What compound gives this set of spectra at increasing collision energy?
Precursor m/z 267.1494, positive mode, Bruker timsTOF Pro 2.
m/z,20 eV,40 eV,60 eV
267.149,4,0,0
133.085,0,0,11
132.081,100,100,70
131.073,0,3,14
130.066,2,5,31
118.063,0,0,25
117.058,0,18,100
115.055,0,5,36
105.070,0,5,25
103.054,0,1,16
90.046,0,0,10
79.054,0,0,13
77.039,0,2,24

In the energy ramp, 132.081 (C9H10N+) starts as the base peak and 117.058 (C8H7N+) ends as it.
1. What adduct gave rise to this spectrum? [M+H]+
2. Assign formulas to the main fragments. 132.081 C9H10N+; 130.066 C9H8N+; 117.058 C8H7N+; 115.055 C9H7+; 105.070 C8H9+; 103.054 C8H7+; 90.046 C7H6+; 79.054 C6H7+
3. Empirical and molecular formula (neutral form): C17H18N2O
4. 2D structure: O=C(CN1CCc2ccccc21)Nc1ccc(C)cc1
